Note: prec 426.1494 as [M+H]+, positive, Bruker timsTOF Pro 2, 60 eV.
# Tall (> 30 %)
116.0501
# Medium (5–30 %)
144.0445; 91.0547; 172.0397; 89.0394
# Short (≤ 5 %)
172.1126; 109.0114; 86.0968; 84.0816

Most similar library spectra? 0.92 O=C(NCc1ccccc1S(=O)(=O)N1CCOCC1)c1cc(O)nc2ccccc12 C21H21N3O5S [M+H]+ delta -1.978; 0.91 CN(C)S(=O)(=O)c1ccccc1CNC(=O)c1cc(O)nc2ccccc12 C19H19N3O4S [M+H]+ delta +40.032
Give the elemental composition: C22H23N3O4S
SMILES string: O=C(NCc1ccccc1S(=O)(=O)N1CCCCC1)c1cc(O)nc2ccccc12
